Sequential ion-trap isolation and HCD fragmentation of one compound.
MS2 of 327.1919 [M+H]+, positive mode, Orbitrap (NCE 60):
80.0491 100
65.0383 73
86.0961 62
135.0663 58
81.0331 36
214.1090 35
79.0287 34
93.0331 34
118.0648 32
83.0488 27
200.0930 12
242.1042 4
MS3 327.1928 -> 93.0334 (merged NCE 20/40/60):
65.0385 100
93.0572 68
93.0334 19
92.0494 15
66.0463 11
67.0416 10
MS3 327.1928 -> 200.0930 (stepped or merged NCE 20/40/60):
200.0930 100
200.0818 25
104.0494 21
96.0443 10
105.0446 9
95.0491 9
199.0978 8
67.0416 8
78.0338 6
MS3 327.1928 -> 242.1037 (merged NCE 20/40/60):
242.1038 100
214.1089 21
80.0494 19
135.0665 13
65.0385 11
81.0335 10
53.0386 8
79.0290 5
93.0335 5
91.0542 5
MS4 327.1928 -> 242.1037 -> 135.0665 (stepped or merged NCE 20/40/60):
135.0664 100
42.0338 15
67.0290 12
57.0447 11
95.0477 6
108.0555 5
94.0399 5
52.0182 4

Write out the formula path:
C17H23N6O+ -(C11H18N6)-> C6H5O+
C17H23N6O+ -(C7H13NO)-> C10H10N5+
C17H23N6O+ -(C5H11N)-> C12H12N5O+ -(C6H5NO)-> C6H7N4+
Elemental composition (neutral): C17H22N6O. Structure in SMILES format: Cc1nnc2ccc(NCC(c3ccco3)N3CCCCC3)nn12.
